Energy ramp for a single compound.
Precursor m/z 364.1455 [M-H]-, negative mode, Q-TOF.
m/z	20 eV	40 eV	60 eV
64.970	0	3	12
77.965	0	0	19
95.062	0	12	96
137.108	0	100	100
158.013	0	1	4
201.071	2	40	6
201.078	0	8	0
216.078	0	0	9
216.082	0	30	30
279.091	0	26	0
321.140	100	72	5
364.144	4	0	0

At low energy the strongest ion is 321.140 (C15H21N4O2S-), but at high energy 137.108 (C8H13N2-) outgrows it.
1. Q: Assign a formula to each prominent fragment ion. 321.140 C15H21N4O2S-, 279.091 C12H15N4O2S-, 137.108 C8H13N2-, 95.062 C5H7N2-, 77.965 NO2S-, 64.970 HO2S-
2. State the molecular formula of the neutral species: C16H23N5O3S
3. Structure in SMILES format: Cc1c(S(=O)(=O)NCc2cccc(NC(N)=O)c2)c(C)nn1C(C)C
